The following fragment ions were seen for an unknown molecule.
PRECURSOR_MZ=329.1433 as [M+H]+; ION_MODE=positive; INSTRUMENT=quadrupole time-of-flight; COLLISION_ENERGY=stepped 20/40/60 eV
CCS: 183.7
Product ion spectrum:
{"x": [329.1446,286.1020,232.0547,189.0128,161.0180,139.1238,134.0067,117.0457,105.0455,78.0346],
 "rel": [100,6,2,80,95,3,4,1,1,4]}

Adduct [M+H]+ -> M = 329.1433 - 1.0073 = 328.1360 Da
A 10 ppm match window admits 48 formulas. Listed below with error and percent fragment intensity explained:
C17H20N4OS +0.7 ppm, 100%
C16H22ClFN2O2 +1.9 ppm, 98%
C15H22FN2O3P +2.5 ppm, 98%
Fragment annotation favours C17H20N4OS, with a +0.7 ppm error and RDBE of 10.
My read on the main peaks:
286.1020 C15H16N3OS+, loss of C2H5N
189.0128 C9H5N2OS+, loss of C8H16N2
161.0180 C8H5N2S+, loss of C9H16N2O
78.0346 C5H4N+, loss of C12H17N3OS
Explained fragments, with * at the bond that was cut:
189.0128 *C(=O)c1cnc(-c2ccccn2)s1
161.0180 *c1cnc(-c2ccccn2)s1
78.0346 *c1ccccn1
Here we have 2-(5-{octahydro-1H-pyrido[1,2-a]pyrazine-2-carbonyl}-1,3-thiazol-2-yl)pyridine, C17H20N4OS, whose SMILES is O=C(c1cnc(-c2ccccn2)s1)N1CCN2CCCCC2C1.
